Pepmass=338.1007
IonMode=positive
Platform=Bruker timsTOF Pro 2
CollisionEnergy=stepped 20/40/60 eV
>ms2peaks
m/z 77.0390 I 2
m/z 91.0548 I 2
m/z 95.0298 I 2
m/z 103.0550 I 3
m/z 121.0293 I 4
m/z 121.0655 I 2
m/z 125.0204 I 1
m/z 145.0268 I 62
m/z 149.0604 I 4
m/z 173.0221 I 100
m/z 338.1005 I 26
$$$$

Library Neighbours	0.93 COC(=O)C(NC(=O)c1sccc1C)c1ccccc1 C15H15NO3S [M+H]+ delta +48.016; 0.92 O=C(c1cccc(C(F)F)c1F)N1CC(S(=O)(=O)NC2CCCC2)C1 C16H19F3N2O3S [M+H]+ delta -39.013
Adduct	[M+H]+
Formula	C17H14F3NO3
Fragments	173.0221 C8H4F3O+, 145.0268 C7H4F3+
Smiles	O=C(NCC1COc2ccccc2O1)c1ccc(C(F)(F)F)cc1
Name	N-[(2,3-dihydro-1,4-benzodioxin-2-yl)methyl]-4-(trifluoromethyl)benzamide
